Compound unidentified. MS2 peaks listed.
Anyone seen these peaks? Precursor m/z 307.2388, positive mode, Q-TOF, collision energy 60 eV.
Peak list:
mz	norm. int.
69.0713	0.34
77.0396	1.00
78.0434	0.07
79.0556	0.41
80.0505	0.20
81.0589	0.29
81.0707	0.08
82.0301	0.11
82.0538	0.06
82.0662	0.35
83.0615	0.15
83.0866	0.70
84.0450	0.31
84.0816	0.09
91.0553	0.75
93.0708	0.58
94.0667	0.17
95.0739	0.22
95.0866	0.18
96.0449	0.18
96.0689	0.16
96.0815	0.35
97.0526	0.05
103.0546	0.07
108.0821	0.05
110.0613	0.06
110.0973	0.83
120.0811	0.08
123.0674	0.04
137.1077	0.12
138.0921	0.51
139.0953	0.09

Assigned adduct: [M+H]+. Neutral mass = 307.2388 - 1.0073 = 306.2315 Da.
10 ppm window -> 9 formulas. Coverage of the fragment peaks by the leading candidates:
C11H30N8S +0.4 ppm, 45%
C15H31FN2O3 -1.1 ppm, 52%
C18H30N2O2 +2.6 ppm, 99%
C11H27FN8O +7.6 ppm, 85%
C13H28F2N6 -9.2 ppm, 44%
Preferred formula C18H30N2O2 -- +2.6 ppm, RDBE 5, strongest fragment support.
Main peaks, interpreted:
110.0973 C7H12N+, loss of C11H19NO2
93.0708 C7H9+, loss of C11H22N2O2
91.0553 C7H7+, loss of C11H24N2O2
83.0866 C6H11+, loss of C12H20N2O2
77.0396 C6H5+, loss of C12H26N2O2
Fragments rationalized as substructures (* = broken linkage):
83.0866 *C(C)CC(*)(C)C
Confirmed: CC1CC(C(=O)NC2CCC(=O)NC2C2CC2)CC(C)(C)C1 (C18H30N2O2).
